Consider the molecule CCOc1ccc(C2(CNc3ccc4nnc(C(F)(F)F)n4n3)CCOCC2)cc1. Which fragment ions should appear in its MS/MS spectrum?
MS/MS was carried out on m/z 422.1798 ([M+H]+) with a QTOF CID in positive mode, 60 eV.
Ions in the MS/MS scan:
107.0495:48[C7H7O+] 128.0309:6 135.0809:8[C9H11O+] 141.0261:9 145.0650:13[C10H9O+] 147.0808:8[C10H11O+] 156.0372:10 169.0326:23[C6H3F2N4+] 184.0436:54 189.0392:43[C6H4F3N4+] 204.0499:100[C6H5F3N5+] 216.0495:6[C7H5F3N5+]
CCS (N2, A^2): 197.7
